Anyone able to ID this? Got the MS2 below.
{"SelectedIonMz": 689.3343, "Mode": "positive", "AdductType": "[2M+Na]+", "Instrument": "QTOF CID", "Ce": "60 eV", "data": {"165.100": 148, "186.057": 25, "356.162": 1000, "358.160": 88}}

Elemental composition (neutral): C14H27N3O4S. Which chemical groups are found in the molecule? amide, sulfonamide, piperidine. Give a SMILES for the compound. CC(=O)NC1CCCN(C(=O)C(CC(C)C)NS(C)(=O)=O)C1.
